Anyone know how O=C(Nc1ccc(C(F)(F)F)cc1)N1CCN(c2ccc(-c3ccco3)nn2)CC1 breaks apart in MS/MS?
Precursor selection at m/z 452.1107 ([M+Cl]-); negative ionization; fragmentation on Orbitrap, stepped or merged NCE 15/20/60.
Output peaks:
160.0375 12
160.0508 66
229.1084 39
416.1339 100
